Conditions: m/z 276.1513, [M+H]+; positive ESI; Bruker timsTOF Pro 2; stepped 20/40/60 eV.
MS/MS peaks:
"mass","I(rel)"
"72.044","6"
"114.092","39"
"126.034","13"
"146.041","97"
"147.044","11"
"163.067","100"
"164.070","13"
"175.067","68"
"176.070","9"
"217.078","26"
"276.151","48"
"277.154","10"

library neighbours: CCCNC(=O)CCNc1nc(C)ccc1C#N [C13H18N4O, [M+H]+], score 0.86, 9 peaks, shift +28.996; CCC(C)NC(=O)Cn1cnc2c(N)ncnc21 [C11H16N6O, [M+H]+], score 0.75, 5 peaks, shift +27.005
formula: C15H18FN3O
smiles: CCCNC(=O)CCNc1ccc2ccc(F)cc2n1
name: 3-[(7-fluoroquinolin-2-yl)amino]-N-propylpropanamide
